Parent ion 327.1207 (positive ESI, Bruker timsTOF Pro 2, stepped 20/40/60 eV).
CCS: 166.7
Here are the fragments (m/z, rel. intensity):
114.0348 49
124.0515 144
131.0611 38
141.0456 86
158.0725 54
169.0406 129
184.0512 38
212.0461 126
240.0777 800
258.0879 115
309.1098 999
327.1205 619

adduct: [M+H]+
formula: C15H14N6O3
rdbe: 12
smiles: O=C(CCn1cncn1)Nc1cccc(-n2ccc(C(=O)O)n2)c1
name: 1-{3-[3-(1H-1,2,4-triazol-1-yl)propanamido]phenyl}-1H-pyrazole-3-carboxylic acid
